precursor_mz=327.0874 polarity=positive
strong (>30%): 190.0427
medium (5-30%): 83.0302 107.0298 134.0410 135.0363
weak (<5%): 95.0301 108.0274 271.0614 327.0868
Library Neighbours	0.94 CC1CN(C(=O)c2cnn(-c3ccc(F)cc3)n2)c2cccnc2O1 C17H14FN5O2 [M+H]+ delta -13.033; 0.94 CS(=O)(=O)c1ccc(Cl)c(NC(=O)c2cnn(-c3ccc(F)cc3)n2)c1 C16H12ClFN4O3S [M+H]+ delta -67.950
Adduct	[M+H]+
Neutral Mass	326.0791
Candidate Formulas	C14H10F4N4O (+3.2 ppm), C13H20F2O3S2 (-6.3 ppm), C17H9F3N4 (+6.7 ppm), C13H12F2N4O4 (-7.8 ppm), C11H19FN2O4S2 (+9.5 ppm); 80 CHNOPSFCl formulas within 10 ppm
Formula	C14H10F4N4O
Groups	amide, benzene ring, trifluoromethyl, aryl fluoride, alkyne
Smiles	C#CCN(CC(F)(F)F)C(=O)c1cnn(-c2ccc(F)cc2)n1
Instrument	Bruker timsTOF Pro 2
Collision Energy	stepped 20/40/60 eV
Ccs	167.1
